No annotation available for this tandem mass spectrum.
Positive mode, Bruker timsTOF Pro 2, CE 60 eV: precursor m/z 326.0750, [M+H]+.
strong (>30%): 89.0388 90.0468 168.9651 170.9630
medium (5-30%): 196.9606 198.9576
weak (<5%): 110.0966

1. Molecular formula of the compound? C15H20BrNO2
2. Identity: [1-(3-bromo-5-methylbenzoyl)-6-methylpiperidin-3-yl]methanol
3. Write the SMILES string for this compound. C(=O)(c1cc(C)cc(Br)c1)N1CC(CO)CCC1C
